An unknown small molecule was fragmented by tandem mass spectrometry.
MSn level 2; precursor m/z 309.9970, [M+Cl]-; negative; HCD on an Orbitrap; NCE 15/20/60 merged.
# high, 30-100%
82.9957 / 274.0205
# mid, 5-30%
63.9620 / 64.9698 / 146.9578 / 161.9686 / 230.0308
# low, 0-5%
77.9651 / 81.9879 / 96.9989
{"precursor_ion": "C10H13ClNO4S2-", "fragments": "274.0205 C10H12NO4S2-; 230.0308 C9H12NO2S2-; 161.9686 C4H4NO2S2-; 146.9578 C4H3O2S2-; 82.9957 C4H3S-; 77.9651 NO2S-; 64.9698 HO2S-; 63.9620 O2S-", "formula": "C10H13NO4S2", "groups": "carboxylic acid, sulfonamide, piperidine, thiophene", "smiles": "O=C(O)C1CCN(S(=O)(=O)c2cccs2)CC1"}
